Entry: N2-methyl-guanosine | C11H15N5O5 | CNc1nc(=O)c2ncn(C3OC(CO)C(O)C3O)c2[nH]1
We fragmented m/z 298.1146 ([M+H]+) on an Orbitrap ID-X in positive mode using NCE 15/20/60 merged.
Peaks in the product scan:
110.035[39] 128.045[54] 149.046[81] 153.041[31] 166.073[1000] 167.057[409]
